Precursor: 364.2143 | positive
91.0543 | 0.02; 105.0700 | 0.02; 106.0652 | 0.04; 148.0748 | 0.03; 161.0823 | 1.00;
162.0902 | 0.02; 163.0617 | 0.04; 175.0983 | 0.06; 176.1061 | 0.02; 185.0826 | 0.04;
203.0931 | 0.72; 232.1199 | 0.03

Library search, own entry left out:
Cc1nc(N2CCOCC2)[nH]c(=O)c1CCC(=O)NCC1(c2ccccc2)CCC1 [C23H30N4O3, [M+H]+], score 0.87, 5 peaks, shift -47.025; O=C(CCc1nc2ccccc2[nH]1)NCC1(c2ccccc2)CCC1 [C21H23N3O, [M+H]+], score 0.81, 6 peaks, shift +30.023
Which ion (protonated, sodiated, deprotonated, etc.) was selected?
[M+H]+
Formula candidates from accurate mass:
C9H28F2N9O2P (-0.4 ppm), C10H28ClF2N9O (-0.9 ppm), C19H30N3O2P (-1.5 ppm), C21H25N5O (+3.1 ppm), C13H26F5N5O (+3.5 ppm); 17 CHNOPSFCl formulas within 5 ppm
Which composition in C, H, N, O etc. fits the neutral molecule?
C21H25N5O
Calculate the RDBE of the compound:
12
Give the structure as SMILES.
Cc1nc2ncnn2c(C)c1CCC(=O)N1CC(C)(C)C1c1ccccc1
Instrument:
Orbitrap ID-X
CE:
60% (normalized)
